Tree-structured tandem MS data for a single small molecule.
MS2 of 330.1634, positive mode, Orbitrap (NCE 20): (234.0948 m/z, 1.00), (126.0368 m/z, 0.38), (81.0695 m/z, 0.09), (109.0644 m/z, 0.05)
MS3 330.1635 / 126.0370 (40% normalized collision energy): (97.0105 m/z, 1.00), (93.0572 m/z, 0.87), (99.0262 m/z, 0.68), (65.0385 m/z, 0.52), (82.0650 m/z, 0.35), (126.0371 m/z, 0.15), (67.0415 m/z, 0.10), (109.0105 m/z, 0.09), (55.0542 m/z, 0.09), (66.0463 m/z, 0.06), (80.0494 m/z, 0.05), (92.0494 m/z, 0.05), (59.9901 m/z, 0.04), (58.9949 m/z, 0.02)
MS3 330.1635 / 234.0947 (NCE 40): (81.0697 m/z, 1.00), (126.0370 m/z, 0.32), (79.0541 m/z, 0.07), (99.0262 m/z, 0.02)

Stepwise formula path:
C18H24N3OS+, minus C12H16N2O gives C6H8NS+
C18H24N3OS+, minus C5H8N2 gives C13H16NOS+
1. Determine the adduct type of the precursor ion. [M+H]+
2. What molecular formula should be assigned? C18H23N3OS
3. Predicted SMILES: Cc1cc(C)n(C(CNC(=O)C2CC=CCC2)c2cccs2)n1
